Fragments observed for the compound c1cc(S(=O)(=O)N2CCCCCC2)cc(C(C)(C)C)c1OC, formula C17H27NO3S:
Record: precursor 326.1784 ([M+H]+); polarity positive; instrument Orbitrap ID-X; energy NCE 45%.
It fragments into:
55.0542;4%(C4H7+) 56.0494;3%(C3H6N+) 57.0698;100%(C4H9+) 70.0650;24%(C4H8N+) 91.0541;9%(C7H7+) 98.0963;79%(C6H12N+) 99.1041;10%(C6H13N+) 105.0698;13% 107.0490;18%(C7H7O+) 107.0854;3% 151.1118;10%(C10H15O+) 163.1118;5%(C11H15O+) 179.1068;21% 227.0740;6%(C11H15O3S+) 245.0845;11%
